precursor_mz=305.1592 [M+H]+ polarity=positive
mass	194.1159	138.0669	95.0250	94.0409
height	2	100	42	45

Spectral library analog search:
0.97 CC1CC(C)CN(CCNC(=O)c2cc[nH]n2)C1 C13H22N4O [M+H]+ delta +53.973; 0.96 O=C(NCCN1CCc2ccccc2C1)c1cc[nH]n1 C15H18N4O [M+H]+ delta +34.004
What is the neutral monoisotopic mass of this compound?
304.1511
Candidate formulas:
C9H21N8O2P (-1.9 ppm), C13H19F3N4O (+2.7 ppm), C16H18F2N4 (+6.5 ppm); 22 CHNOPSFCl formulas within 10 ppm
MolecularFormula:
C13H19F3N4O
What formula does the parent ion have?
C13H20F3N4O+
Deduced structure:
C(CNC1CCCC(C(F)(F)F)C1)NC(=O)c1ccn[nH]1
Instrument:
Bruker timsTOF Pro 2
Which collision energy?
40 eV
CCS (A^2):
169.0
